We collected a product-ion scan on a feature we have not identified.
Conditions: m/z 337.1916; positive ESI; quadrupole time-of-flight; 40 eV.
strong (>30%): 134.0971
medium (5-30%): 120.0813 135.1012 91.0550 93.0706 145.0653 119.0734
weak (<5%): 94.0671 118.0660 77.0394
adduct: [M+H]+
formula: C21H24N2O2
smiles: CC(C(=O)N(C)Cc1cccc(N(C)C)c1)c1cc2ccccc2o1
